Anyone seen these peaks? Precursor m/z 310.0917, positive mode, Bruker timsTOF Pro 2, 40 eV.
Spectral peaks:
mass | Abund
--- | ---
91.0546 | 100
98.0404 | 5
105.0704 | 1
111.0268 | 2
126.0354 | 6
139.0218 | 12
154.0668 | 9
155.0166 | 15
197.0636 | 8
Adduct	[M+H]+
Neutral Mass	309.0835
Formula	C15H16FNO3S
Precursor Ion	C15H17FNO3S+
Name	5-fluoro-1-[3-(3-methylbenzenesulfonyl)propyl]-1,2-dihydropyridin-2-one
Smiles	Cc1cccc(S(=O)(=O)CCCn2cc(F)ccc2=O)c1
